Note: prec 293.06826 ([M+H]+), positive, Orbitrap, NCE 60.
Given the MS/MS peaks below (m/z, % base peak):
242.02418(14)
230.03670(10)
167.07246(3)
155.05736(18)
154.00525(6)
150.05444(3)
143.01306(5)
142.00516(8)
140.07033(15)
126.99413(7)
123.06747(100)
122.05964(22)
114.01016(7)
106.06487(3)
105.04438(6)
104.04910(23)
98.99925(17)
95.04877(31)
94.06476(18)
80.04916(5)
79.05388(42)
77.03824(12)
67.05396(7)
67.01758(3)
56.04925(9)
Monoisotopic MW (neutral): 292.0615
Formula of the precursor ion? C14H14ClN2O3+
Label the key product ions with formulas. 122.05964 C7H8NO+; 104.04910 C7H6N+; 98.99925 C5H4Cl+; 95.04877 C6H7O+; 94.06476 C6H8N+
State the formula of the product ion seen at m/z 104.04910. C7H6N+
Neutral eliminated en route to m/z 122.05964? C7H6ClNO2
Which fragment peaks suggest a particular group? 77.03824 = phenyl
What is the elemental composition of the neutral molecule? C14H13ClN2O3
IHD? 9
Can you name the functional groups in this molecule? amide, phenol, benzene ring, pyridine, aryl chloride
Structure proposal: CCc1cc(C(=O)Nc2ccc(Cl)cc2O)cc(=O)[nH]1
